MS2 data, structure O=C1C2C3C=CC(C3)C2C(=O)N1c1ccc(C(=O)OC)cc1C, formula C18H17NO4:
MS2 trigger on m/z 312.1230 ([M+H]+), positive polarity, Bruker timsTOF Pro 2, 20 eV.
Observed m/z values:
Strong, 30-100%: 202.087 [C12H12NO2+]; 246.077 [C13H12NO4+]
Medium, 5-30%: 214.050 [C12H8NO3+]
Weak, 0-5%: 184.076 [C12H10NO+]; 312.123 [C18H18NO4+]
